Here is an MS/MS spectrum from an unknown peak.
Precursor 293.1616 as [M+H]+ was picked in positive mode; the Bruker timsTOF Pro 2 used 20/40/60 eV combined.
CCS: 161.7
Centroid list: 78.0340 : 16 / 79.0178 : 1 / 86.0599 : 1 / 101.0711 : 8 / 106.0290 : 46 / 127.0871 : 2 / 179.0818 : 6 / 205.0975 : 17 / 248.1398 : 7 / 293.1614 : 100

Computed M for [M+H]+: 293.1616 - 1.0073 = 292.1543
10 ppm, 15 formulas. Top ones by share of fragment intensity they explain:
C14H20N4O3 +2.7 ppm, 100%
C12H17FN8 -5.8 ppm, 16%
C8H21N8O2P +6.2 ppm, 50%
C14H20F4N2 -6.6 ppm, 16%
C9H18F2N8O -9.7 ppm, 27%
Result: C14H20N4O3 explains the most MS/MS signal at +2.7 ppm, RDBE 7.
Top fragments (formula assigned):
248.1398 C13H18N3O2+, loss of formamide (or NH3 + CO) (CH3NO)
205.0975 C11H13N2O2+, loss of C3H8N2O
106.0290 C6H4NO+, loss of C8H17N3O2
101.0711 C4H9N2O+, loss of C10H12N2O2
78.0340 C5H4N+, loss of C9H17N3O3
Here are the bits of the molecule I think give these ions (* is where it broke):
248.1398 *CN(C)CC1CN(Cc2ccc(C#N)o2)CCO1
205.0975 *CC1CN(Cc2ccc(C#N)o2)CCO1
106.0290 *Cc1ccc(C#N)o1
101.0711 *CN(C)CC(N)=O
Confirmed: CN(CC(N)=O)CC1CN(Cc2ccc(C#N)o2)CCO1 (C14H20N4O3).
